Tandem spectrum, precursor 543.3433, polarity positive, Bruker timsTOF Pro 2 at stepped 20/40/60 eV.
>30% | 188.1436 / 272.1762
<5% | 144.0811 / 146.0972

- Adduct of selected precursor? [2M+H]+
- Empirical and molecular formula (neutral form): C16H21N3O
- Output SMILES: Cc1nnc(CN2CCCc3cc(C(C)C)ccc32)o1
